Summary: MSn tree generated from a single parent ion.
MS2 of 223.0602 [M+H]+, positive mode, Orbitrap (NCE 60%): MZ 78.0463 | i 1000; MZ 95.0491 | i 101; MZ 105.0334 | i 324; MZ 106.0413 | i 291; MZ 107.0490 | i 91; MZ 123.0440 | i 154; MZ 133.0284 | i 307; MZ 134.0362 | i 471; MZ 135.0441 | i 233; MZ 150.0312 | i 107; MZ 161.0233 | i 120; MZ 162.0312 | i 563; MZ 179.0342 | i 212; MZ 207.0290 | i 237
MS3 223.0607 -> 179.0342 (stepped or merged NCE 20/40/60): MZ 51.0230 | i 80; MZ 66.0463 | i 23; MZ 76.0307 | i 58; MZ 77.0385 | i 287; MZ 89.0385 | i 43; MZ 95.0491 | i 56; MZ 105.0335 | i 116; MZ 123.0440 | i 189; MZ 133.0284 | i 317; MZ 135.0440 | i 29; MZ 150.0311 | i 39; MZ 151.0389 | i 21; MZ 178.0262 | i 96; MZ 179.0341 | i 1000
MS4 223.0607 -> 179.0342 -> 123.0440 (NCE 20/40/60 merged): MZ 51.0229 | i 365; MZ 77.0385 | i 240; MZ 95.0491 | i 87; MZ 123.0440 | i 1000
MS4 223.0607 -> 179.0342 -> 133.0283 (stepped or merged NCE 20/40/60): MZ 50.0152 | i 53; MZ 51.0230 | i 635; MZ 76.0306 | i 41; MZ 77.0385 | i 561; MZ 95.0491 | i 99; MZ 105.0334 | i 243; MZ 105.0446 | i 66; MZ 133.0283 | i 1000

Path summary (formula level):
C11H11O5+ -(C2H4O)-> C9H7O4+ -(C2O2)-> C7H7O2+
C11H11O5+ -(C2H4O)-> C9H7O4+ -(CH2O2)-> C8H5O2+
- Empirical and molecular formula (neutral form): C11H10O5
- Chemical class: Coumarins and derivatives / Hydroxycoumarins
- NPClassifier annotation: Shikimates and Phenylpropanoids; Coumarins; Simple coumarins
- Structure, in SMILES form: COc1cc2ccc(=O)oc2c(OC)c1O
- Can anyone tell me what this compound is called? Isofraxidin
- Isolated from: Eleutherococcus senticosus, Artemisia minor, Artemisia annua, Toona ciliata and others
